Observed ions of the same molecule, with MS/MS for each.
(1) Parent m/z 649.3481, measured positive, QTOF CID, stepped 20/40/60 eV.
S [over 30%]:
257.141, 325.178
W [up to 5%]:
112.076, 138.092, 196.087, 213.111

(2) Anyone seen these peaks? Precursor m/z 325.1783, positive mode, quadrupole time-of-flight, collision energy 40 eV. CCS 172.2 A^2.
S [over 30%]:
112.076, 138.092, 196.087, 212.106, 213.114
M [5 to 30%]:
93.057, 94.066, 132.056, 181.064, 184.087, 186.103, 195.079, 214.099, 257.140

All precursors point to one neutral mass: 324.1704 from 649.3481 as [2M+H]+, 324.1710 from 325.1783 as [M+H]+.
Question: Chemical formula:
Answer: C17H20N6O
Question: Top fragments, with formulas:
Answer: from the [2M+H]+ precursor, 325.178 C17H21N6O+, 257.141 C14H17N4O+, 138.092 C8H12NO+, 112.076 C6H10NO+
Question: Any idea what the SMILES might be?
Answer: N#Cc1ccc(N2CCC(C(=O)NCCn3ccnc3)CC2)nc1
